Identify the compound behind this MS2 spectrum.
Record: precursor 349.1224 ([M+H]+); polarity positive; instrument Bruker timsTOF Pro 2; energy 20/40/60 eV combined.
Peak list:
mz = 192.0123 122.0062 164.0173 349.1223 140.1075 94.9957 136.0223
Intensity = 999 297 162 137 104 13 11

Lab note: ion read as [M+H]+, so M = 349.1224 - 1.0073 = 348.1151 Da.
Only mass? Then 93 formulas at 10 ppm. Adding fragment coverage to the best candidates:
C12H15F3N6O3 -1.9 ppm, 99%
C11H19F3N2O7 +2.0 ppm, 99%
C17H20N2O4S +2.1 ppm, 100%
Final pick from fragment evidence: C17H20N2O4S, at +2.1 ppm, RDBE 9.
So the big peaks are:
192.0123 C9H6NO2S+, loss of C8H15NO2
164.0173 C8H6NOS+, loss of C9H15NO3
140.1075 C8H14NO+, loss of C9H7NO3S
122.0062 C6H4NS+, loss of C11H17NO4
Substructure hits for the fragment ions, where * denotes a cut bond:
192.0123 *C(=O)c1ccc2c(c1)NC(=O)CS2
164.0173 *c1ccc2c(c1)NC(=O)CS2
Compound: O=C(O)CCC1CCCCN1C(=O)c1ccc2c(c1)NC(=O)CS2; Formula: C17H20N2O4S
